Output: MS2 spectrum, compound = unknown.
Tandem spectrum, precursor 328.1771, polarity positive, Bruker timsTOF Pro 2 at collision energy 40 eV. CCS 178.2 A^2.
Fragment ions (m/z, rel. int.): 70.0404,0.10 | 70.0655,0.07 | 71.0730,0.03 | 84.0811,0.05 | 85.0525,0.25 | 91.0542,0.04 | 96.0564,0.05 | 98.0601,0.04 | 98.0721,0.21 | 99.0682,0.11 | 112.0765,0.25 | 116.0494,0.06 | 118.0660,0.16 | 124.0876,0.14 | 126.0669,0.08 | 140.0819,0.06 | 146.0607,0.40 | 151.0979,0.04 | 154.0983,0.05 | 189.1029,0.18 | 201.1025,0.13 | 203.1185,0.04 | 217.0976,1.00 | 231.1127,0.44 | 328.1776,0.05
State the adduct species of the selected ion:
[M+H]+
Give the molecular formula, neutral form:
C17H21N5O2
Structural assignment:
CCn1cnnc1C1CN(CCOc2cccc(C#N)c2)CCO1
Any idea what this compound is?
3-{2-[2-(4-ethyl-4H-1,2,4-triazol-3-yl)morpholin-4-yl]ethoxy}benzonitrile
